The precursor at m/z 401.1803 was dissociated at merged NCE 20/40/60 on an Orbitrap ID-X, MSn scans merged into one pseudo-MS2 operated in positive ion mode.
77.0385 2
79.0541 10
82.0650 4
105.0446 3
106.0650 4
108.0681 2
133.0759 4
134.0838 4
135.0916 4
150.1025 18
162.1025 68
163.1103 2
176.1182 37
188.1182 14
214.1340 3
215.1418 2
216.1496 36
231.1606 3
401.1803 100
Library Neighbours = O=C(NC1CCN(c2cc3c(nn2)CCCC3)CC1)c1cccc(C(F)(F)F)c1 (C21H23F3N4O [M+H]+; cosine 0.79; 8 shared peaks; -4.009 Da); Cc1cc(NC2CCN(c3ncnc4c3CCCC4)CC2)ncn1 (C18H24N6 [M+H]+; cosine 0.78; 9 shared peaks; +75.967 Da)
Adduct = [M+H]+
Neutral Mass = 400.1733
Formula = C21H25FN4OS
Fragments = 216.1496 C13H18N3+, 188.1182 C11H14N3+, 176.1182 C10H14N3+, 162.1025 C9H12N3+, 150.1025 C8H12N3+, 135.0916 C8H11N2+, 133.0759 C8H9N2+, 79.0541 C6H7+
Smiles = O=C(CSc1ccc(F)cc1)NC1CCN(c2cc3c(nn2)CCCC3)CC1
